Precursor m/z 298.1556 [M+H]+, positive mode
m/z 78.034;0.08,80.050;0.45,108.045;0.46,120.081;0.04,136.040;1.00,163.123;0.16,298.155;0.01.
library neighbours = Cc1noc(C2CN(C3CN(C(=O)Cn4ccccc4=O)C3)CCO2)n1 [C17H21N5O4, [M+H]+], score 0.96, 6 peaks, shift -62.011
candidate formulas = C8H21FN7O2P (+1.6 ppm), C17H19N3O2 (+2.0 ppm), C16H24ClNO2 (-4.1 ppm); 22 CHNOPSFCl formulas within 10 ppm
formula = C17H19N3O2
fragments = 163.123 C10H15N2+, 136.040 C7H6NO2+, 120.081 C8H10N+, 108.045 C6H6NO+, 80.050 C5H6N+, 78.034 C5H4N+
groups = amide, aniline nitrogen, benzene ring, pyridine, piperazine
smiles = O=C(Cn1ccccc1=O)N1CCN(c2ccccc2)CC1
instrument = Bruker timsTOF Pro 2
collision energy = 20/40/60 eV combined
ccs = 162.8
